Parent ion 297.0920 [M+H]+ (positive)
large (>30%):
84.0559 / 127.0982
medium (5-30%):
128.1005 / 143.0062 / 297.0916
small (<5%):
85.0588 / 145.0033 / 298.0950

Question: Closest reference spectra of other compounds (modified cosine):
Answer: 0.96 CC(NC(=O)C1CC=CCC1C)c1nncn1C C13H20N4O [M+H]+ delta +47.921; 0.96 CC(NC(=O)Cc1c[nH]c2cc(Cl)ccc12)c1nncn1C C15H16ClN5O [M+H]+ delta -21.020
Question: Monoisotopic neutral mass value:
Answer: 296.0840
Question: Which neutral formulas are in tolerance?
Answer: C15H18Cl2N2 (+0.1 ppm), C13H14ClFN4O (+2.4 ppm), C12H14FN4O2P (+3.0 ppm), C21H12O2 (+3.4 ppm), C15H14F2O4 (-4.4 ppm); 47 CHNOPSFCl formulas within 10 ppm
Question: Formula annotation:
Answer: C13H14ClFN4O
Question: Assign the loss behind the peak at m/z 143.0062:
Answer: C6H10N4O
Question: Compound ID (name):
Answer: 2-(2-chloro-6-fluorophenyl)-N-methyl-N-[(1-methyl-1H-1,2,4-triazol-5-yl)methyl]acetamide
Question: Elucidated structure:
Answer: CN(Cc1ncnn1C)C(=O)Cc1c(F)cccc1Cl
Question: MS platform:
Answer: Bruker timsTOF Pro 2
Question: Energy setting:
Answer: 20 eV
Question: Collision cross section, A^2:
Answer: 162.7
